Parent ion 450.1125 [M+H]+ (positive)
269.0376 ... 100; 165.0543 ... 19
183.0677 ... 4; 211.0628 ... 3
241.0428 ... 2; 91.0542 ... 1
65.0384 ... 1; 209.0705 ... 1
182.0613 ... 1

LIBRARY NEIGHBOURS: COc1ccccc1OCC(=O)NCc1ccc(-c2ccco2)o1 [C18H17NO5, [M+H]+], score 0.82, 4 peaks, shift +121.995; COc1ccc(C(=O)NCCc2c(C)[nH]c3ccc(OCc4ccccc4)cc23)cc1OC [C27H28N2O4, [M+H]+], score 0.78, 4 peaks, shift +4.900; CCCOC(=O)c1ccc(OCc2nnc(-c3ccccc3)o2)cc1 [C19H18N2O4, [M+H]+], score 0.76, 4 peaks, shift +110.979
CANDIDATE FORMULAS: C20H21Cl2F4N3 (+0.8 ppm), C23H19N3O5S (+1.5 ppm), C14H25ClFN3O8S (+3.9 ppm); 142 CHNOPSFCl formulas within 5 ppm
FORMULA: C23H19N3O5S
PRECURSOR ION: C23H20N3O5S+
SMILES: COc1cccc(OC)c1C(=O)NC(=S)Nc1ccc(-c2nc3ccccc3o2)c(O)c1
INSTRUMENT: Orbitrap ID-X
COLLISION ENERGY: NCE 60%
